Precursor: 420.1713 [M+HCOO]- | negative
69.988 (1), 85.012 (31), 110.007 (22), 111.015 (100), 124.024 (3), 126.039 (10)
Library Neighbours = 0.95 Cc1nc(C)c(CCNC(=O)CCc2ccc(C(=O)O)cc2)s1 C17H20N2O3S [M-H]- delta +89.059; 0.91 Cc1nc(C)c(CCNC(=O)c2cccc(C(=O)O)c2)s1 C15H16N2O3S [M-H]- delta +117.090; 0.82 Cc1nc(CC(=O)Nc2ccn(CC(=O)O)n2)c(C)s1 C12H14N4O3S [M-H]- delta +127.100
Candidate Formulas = C18H25N5O2S (+0.5 ppm), C18H22F5N3 (-0.8 ppm), C15H23F6N3O (-3.8 ppm), C16H30N3O3PS (-3.9 ppm), C14H25N5O7 (-6.1 ppm); 71 CHNOPSFCl formulas within 10 ppm
Formula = C18H25N5O2S
Precursor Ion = C19H26N5O4S-
Fragments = 126.039 C6H8NS-, 124.024 C6H6NS-, 111.015 C5H5NS-, 110.007 C5H4NS-
Smiles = Cc1nc(C)c(CC(=O)NCC2CC(=O)N(C)C2c2cnn(C)c2C)s1
Instrument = Bruker timsTOF Pro 2
Collision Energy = 60 eV
Ccs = 197.5
